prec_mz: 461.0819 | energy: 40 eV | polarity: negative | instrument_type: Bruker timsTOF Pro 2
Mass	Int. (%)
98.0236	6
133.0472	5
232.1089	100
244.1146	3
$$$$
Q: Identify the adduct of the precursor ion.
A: [M+HCOO]-
Q: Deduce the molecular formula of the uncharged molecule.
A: C19H21BrN4O2
Q: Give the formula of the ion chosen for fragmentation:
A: C20H22BrN4O4-
Q: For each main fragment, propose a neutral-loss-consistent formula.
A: 232.1089 C12H14N3O2-; 98.0236 C4H4NO2-
Q: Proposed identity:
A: 1-(2-bromophenyl)-N-(1-methyl-4,5,6,7-tetrahydro-1H-indazol-4-yl)-5-oxopyrrolidine-3-carboxamide
Q: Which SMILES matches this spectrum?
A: Cn1ncc2c1CCCC2NC(=O)C1CC(=O)N(c2ccccc2Br)C1
